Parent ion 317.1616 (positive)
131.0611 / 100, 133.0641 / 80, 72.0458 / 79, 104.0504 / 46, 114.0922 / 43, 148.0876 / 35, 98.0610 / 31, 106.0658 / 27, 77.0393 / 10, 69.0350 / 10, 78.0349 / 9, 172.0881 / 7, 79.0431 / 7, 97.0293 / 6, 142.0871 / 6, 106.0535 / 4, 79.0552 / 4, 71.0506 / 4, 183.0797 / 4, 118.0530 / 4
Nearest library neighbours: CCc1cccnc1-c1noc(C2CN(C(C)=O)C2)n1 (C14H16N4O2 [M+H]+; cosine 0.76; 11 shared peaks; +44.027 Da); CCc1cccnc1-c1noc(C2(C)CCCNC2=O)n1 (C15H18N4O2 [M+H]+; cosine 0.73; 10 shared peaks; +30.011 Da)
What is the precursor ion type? [M+H]+
Formula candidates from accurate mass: C16H20N4O3 (+2.5 ppm), C14H22F2N4S (+3.2 ppm), C10H21N8O2P (+5.7 ppm); 36 CHNOPSFCl formulas within 10 ppm
What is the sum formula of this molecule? C16H20N4O3
Write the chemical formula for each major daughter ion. 148.0876 C8H10N3+; 114.0922 C6H12NO+; 106.0658 C7H8N+; 104.0504 C7H6N+; 98.0610 C5H8NO+; 77.0393 C6H5+; 72.0458 C3H6NO+; 69.0350 C4H5O+
Structure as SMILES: CCc1cccnc1-c1noc(C2CCC(C(=O)N(C)C)O2)n1
Instrument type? Bruker timsTOF Pro 2
Which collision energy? 60 eV
Collision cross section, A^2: 168.7
